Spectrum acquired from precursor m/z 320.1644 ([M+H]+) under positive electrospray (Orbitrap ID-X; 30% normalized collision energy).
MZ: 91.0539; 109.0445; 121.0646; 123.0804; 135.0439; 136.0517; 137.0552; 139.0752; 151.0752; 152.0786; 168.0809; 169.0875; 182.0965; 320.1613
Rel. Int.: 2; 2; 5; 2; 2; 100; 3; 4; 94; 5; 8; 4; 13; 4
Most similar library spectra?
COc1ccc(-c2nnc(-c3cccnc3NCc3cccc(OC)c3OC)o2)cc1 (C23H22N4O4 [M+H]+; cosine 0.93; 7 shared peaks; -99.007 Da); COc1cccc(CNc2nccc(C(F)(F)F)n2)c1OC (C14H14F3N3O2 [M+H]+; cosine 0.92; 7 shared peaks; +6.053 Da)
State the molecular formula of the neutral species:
C21H21NO2
Precursor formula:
C21H22NO2+
Note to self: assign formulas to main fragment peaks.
182.0965 C13H12N+; 151.0752 C9H11O2+; 136.0517 C8H8O2+
Q: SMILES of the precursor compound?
COc1cccc(CNc2ccc3c4c(cccc24)CC3)c1OC
